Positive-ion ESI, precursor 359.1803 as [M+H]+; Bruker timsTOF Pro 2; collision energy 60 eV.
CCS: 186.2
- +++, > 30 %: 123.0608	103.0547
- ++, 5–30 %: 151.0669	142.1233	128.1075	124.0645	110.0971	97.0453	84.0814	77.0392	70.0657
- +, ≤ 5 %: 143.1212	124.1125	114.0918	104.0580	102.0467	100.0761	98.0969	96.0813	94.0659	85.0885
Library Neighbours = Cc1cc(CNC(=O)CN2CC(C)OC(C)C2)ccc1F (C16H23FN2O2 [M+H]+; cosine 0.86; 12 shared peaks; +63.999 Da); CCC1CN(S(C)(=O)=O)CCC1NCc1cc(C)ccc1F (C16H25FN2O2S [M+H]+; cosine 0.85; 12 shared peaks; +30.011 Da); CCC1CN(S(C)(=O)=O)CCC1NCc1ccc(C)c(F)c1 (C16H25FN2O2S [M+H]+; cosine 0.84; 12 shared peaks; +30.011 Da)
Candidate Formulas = C18H31O3PS (-0.4 ppm), C17H27FN2O3S (+1.1 ppm), C16H32ClFO3S (-4.0 ppm), C17H22N6O3 (-6.5 ppm); 65 CHNOPSFCl formulas within 10 ppm
Formula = C17H27FN2O3S
Precursor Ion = C17H28FN2O3S+
Groups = tertiary amine, sulfonamide, benzene ring, morpholine, aryl fluoride
Smiles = Cc1cc(S(=O)(=O)N(C)CCN2CC(C)OC(C)C2)cc(C)c1F
